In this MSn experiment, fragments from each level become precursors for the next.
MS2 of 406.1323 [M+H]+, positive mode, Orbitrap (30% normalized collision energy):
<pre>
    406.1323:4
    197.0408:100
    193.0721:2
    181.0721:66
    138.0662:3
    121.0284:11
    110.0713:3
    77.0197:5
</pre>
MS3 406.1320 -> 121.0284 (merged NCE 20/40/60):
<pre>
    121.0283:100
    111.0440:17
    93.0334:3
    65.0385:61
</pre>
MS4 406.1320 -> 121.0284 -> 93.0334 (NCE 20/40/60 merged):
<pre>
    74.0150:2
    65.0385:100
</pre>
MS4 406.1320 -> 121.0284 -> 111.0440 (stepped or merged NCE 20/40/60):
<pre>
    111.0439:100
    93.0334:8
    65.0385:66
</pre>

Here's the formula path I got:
C18H18F2N5O4+ -(C11H13F2N5O2)-> C7H5O2+ -(CO)-> C6H5O+
Q: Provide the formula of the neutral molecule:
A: C18H17F2N5O4
Q: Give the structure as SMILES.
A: n1ccn(C)c1C1(CNC(=O)c2ccc(OC3CC3(F)F)cc2)NC(=O)NC1=O
